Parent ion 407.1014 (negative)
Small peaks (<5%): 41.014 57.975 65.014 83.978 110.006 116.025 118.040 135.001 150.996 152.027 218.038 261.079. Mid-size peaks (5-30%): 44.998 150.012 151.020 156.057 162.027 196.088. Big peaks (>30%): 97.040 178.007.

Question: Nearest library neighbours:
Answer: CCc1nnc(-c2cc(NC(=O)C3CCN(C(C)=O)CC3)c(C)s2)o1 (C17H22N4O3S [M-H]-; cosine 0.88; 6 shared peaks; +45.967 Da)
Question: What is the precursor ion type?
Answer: [M+Cl]-
Question: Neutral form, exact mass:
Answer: 372.1322
Question: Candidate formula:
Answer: C15H16F4N6O
Question: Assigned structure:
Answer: Cc1nc(N(C)CC2CN(c3cc(C(F)(F)F)ncn3)C2)[nH]c(=O)c1F
Question: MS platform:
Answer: Orbitrap ID-X
Question: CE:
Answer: 60% (normalized)
